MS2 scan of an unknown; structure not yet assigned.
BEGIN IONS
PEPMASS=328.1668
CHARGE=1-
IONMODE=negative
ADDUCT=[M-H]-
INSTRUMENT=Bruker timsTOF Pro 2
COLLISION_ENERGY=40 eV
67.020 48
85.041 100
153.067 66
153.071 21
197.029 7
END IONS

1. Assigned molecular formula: C18H23N3O3
2. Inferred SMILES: CC(CCc1ccccc1)NC(=O)NCCNC(=O)c1ccco1
